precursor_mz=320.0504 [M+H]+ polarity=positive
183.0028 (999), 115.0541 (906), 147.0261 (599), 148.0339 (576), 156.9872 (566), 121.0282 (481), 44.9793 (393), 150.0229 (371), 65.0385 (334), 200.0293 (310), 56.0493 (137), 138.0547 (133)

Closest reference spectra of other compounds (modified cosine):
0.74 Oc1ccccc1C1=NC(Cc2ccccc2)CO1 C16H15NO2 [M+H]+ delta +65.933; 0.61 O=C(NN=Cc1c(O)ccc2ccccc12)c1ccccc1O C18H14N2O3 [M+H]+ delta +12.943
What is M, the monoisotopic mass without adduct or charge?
319.0434
Give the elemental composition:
C16H14ClNO2S
Which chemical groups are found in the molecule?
lactam, thioether, benzene ring, aryl chloride
Connectivity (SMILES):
O=C1NC(CCSc2ccc(Cl)cc2)Oc2ccccc21
Which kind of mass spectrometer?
Orbitrap ID-X, MSn scans merged into one pseudo-MS2
Which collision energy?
NCE 15/20/40/60 merged
